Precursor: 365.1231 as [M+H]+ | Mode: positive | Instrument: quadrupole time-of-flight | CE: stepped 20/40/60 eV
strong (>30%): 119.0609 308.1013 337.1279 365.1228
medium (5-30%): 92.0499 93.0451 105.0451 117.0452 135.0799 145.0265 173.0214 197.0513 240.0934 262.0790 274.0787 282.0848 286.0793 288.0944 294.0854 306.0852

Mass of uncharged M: 364.1147. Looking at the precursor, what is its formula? C17H16F3N4O2+. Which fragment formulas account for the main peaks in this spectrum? 337.1279 C16H16F3N4O+, 308.1013 C15H13F3N3O+, 306.0852 C15H11F3N3O+, 294.0854 C14H11F3N3O+, 288.0944 C15H12F2N3O+, 282.0848 C13H11F3N3O+, 173.0214 C8H4F3O+, 119.0609 C7H7N2+. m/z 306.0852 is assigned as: C15H11F3N3O+. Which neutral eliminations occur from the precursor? CO (carbon monoxide) to 337.1279. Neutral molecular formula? C17H15F3N4O2. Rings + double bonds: 11. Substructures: amide; lactam; benzene ring; pyridine; piperazine; trifluoromethyl. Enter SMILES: O=C1CN(c2ccc(NC(=O)c3ccccc3C(F)(F)F)cn2)CCN1. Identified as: N-[6-(3-oxopiperazin-1-yl)pyridin-3-yl]-2-(trifluoromethyl)benzamide.
